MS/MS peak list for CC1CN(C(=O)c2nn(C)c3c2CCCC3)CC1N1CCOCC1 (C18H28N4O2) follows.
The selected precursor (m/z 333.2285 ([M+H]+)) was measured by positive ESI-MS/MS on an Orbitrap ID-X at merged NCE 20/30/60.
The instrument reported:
181.0972;100% (C9H13N2O2+)|163.0866;55% (C9H11N2O+)|333.2287;46% (C18H29N4O2+)
291.1821;19% (C15H23N4O2+)|246.1603;16% (C14H20N3O+)|204.1134;4% (C11H14N3O+)
154.1226;3% (C9H16NO+)
